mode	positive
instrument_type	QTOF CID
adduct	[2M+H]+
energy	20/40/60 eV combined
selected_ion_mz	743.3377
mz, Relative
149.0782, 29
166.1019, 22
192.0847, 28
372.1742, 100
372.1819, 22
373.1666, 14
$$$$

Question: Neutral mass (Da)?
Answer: 371.1645
Question: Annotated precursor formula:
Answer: C40H45F2N6O6+
Question: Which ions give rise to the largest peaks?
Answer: 166.1019 C10H13FN+
Question: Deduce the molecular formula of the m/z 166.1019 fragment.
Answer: C10H13FN+
Question: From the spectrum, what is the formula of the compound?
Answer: C20H22FN3O3
Question: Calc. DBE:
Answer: 11
Question: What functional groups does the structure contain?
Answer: amide, urea, benzene ring, pyrrolidine, aryl fluoride
Question: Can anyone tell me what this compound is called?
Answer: N-{[3-(carbamoylmethoxy)phenyl]methyl}-2-(3-fluorophenyl)pyrrolidine-1-carboxamide
Question: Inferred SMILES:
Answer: NC(=O)COc1cccc(CNC(=O)N2CCCC2c2cccc(F)c2)c1
